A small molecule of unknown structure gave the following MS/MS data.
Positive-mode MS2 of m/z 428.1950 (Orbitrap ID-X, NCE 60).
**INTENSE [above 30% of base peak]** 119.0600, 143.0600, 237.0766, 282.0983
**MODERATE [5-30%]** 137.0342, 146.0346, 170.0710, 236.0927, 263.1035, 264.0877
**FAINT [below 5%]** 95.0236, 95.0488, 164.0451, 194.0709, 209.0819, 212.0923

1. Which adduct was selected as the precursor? [M+H]+
2. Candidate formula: C22H21N9O
3. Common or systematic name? N-PHENYL-6-{4-[4-(PYRIMIDIN-2-YL)PIPERAZINE-1-CARBONYL]-1H-IMIDAZOL-1-YL}PYRIMIDIN-4-AMINE
4. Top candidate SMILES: n1cn(-c2cc(Nc3ccccc3)ncn2)cc1C(=O)N1CCN(c2ncccn2)CC1
